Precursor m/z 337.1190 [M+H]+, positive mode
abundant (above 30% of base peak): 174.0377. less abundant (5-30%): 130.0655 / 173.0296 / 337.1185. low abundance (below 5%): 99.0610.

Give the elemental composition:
C17H18F2N2OS
Peak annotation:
174.0377 C10H8NS+; 173.0296 C10H7NS+; 130.0655 C9H8N+
Common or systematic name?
4,4-difluoro-N-[phenyl(1,3-thiazol-2-yl)methyl]cyclohexane-1-carboxamide
Structure, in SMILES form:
O=C(NC(c1ccccc1)c1nccs1)C1CCC(F)(F)CC1
Instrument:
Bruker timsTOF Pro 2
CE:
stepped 20/40/60 eV
CCS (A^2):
179.7
